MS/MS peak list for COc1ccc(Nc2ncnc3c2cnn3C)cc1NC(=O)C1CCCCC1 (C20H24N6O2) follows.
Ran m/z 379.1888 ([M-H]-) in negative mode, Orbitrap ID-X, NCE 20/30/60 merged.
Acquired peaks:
m/z (Th)  rel. int. annotation
253.084   25        C12H9N6O-
254.092   24
281.079   34        C13H9N6O2-
295.095   5         C14H11N6O2-
347.163   6         C19H19N6O-
364.165   100       C19H20N6O2-
379.189   65        C20H23N6O2-
